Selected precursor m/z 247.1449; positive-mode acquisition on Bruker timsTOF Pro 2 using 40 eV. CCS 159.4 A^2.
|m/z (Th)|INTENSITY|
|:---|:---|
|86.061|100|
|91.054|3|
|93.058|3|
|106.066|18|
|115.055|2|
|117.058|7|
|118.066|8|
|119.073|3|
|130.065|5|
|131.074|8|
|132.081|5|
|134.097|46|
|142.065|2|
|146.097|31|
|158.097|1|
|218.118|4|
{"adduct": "[M+H]+", "formula": "C14H18N2O2", "smiles": "O1CCNCC1C(=O)N1CC(C)c2ccccc21"}
